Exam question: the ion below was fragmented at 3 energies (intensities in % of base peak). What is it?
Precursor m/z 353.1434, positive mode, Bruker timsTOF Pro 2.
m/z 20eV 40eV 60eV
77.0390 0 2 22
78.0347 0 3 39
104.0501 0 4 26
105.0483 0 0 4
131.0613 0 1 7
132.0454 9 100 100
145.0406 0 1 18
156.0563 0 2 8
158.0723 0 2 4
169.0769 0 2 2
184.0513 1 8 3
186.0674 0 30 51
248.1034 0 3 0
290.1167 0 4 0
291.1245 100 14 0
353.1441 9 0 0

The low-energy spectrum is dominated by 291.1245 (C17H15N4O+), the high-energy spectrum by 132.0454 (C8H6NO+).
Question: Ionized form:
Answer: [M+H]+
Question: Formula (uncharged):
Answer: C19H20N4OS
Question: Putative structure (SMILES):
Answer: CCSCc1cccc(NC(=O)c2cnn(-c3ccccn3)c2C)c1
